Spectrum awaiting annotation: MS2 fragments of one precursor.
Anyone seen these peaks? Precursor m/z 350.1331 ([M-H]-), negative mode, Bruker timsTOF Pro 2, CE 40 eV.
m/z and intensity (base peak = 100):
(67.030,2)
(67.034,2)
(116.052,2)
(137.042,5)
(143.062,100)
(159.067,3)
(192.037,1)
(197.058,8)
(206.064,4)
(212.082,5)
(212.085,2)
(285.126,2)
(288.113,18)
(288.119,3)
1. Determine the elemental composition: C20H21N3OS
2. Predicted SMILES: CSCc1ccc(C(=O)NC(C)c2ccc(-n3ccnc3)cc2)cc1
